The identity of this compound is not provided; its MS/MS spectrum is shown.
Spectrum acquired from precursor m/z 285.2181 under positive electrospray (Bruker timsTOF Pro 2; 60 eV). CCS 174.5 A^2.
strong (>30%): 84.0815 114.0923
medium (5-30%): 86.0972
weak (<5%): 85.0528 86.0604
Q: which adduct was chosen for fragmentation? [M+H]+
Provide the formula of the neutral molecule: C15H28N2O3
Putative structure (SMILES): CCN1CCOCC1C(=O)NCC1CC(C)OC(C)C1
